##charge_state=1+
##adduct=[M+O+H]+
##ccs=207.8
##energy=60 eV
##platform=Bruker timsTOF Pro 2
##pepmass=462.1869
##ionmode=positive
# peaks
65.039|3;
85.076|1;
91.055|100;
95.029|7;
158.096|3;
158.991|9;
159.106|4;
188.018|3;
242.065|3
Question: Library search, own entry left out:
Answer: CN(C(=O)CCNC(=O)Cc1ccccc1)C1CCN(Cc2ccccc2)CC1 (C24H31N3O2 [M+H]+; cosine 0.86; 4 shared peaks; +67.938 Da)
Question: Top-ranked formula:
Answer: C23H28FN3O3S
Question: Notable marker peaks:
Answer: 91.055 = benzyl/tropylium
Question: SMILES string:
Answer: O=C(NC1CCN(Cc2ccccc2)C1)C1CCCN(S(=O)(=O)c2ccc(F)cc2)C1
